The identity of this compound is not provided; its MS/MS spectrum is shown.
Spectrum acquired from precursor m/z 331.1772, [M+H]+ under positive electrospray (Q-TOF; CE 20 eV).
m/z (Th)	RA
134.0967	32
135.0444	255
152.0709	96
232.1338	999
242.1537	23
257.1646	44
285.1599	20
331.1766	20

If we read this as [M+H]+, the neutral should be 331.1772 - 1.0073 = 330.1699 Da.
39 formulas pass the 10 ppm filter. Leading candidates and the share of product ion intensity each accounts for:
C17H22N4O3 +2.2 ppm, 100%
C11H23N8O2P +5.3 ppm, 100%
C10H19FN10O2 +6.9 ppm, 100%
C12H20F2N8O -8.8 ppm, 100%
C15H21F3N4O +9.6 ppm, 97%
Rather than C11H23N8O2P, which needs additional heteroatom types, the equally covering C17H22N4O3 is selected (+2.2 ppm, RDBE 9).
Major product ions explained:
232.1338 C14H18NO2+, loss of C3H5N3O
152.0709 C8H10NO2+, loss of C9H13N3O
135.0444 C8H7O2+, loss of C9H16N4O; methylenedioxybenzyl or methoxybenzoyl
134.0967 C9H12N+, loss of C8H11N3O3
Rough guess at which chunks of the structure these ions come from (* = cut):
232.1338 *C1CCCCC1NC(=O)c1ccc(OC)cc1
152.0709 *NC(=O)c1ccc(OC)cc1
135.0444 *C(=O)c1ccc(OC)cc1
Spectrum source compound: c1(OC)ccc(C(=O)NC2CCCCC2n2cc(CO)nn2)cc1, C17H22N4O3.
